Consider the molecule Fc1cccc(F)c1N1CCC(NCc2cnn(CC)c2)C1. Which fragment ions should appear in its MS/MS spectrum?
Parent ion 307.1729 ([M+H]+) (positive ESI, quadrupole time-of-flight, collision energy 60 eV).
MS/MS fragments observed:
81.045/100% C4H5N2+
91.054/11%
109.076/36% C6H9N2+
